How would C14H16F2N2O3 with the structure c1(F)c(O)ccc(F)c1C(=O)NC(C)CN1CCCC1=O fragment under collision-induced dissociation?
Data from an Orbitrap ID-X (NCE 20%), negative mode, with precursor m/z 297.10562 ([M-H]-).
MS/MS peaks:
109.00907 4 / 121.03237 5 / 129.01530 10 /
297.10566 100
